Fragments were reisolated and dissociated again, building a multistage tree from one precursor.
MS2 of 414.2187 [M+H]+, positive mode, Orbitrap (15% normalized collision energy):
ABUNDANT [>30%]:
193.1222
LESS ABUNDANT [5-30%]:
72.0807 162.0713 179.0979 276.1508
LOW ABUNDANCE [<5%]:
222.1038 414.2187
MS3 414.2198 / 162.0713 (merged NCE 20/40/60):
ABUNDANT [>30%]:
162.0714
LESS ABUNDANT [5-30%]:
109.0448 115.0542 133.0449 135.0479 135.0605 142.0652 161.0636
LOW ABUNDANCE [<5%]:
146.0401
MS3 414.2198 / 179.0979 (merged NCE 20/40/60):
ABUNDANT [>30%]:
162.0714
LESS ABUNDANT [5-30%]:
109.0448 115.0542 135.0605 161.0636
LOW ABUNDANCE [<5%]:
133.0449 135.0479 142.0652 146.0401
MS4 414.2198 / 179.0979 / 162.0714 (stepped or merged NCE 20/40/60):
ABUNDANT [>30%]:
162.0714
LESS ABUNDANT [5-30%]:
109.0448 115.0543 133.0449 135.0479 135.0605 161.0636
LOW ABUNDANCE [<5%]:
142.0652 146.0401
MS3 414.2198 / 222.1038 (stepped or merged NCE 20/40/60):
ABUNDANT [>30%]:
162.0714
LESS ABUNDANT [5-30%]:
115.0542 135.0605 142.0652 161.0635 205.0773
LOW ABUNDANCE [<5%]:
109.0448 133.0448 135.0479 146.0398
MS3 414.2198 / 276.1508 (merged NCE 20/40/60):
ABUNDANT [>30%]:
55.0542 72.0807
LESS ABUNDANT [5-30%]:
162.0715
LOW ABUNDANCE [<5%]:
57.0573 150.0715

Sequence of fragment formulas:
C23H29FN3O3+, minus C13H20N2O3 gives C10H9FN+
C23H29FN3O3+, minus C13H17NO3 gives C10H12FN2+, minus H3N gives C10H9FN+
C23H29FN3O3+, minus C12H16O2 gives C11H13FN3O+
C23H29FN3O3+, minus C8H10O2 gives C15H19FN3O+
{"formula": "C23H28FN3O3", "smiles": "COc1ccc(C(NC(=O)NCCc2c[nH]c3ccc(F)cc23)C(C)C)cc1OC", "name": "1-[1-(3,4-dimethoxyphenyl)-2-methylpropyl]-3-[2-(5-fluoro-1H-indol-3-yl)ethyl]urea"}
